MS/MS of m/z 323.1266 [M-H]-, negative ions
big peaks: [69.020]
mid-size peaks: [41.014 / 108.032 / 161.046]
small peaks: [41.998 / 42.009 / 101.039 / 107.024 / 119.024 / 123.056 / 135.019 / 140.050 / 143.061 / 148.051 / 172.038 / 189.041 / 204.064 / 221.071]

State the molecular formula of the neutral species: C16H16N6O2. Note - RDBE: 12. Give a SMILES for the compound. COc1ncccc1NC(=O)C(Cc1ccccc1)n1cnnn1. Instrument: Orbitrap ID-X. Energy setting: NCE 60%.
